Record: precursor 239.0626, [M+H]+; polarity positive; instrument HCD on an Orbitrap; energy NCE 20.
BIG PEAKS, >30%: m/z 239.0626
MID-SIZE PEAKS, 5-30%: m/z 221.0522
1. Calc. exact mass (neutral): 238.0554
2. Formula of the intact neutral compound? C11H8F2N2O2
3. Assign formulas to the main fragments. 221.0522 C11H7F2N2O+
4. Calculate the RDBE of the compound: 8
5. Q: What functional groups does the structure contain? carboxylic acid; benzene ring; pyrazole; aryl fluoride
6. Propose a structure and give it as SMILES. Cc1cn(-c2c(F)cccc2F)nc1C(=O)O
